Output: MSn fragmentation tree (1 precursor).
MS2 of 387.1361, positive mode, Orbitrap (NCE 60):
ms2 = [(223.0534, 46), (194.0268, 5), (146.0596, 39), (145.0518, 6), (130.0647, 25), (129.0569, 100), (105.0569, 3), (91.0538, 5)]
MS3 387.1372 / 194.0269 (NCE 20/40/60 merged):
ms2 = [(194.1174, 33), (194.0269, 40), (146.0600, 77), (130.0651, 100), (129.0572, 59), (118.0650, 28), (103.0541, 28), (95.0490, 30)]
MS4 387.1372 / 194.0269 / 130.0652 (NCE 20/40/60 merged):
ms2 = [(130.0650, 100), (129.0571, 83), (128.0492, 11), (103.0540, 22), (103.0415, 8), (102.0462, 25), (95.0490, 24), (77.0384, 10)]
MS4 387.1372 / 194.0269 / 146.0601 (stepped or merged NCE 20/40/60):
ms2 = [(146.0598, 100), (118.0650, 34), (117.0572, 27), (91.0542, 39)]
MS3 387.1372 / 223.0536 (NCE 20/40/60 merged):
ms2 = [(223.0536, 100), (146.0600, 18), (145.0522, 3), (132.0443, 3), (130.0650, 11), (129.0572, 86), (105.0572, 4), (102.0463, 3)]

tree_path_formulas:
C20H23N2O4S+, minus C11H15NO2 gives C9H8NO2S+, minus O2S gives C9H8N+
C20H23N2O4S+, minus C11H15NO2 gives C9H8NO2S+, minus OS gives C9H8NO+
C20H23N2O4S+, minus C10H12O2 gives C10H11N2O2S+
Question: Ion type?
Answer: [M+H]+
Question: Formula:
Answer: C20H22N2O4S
Question: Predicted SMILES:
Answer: c12ccncc1cccc2S(=O)(=O)N(C)C(CO)c1ccc(OCC)cc1
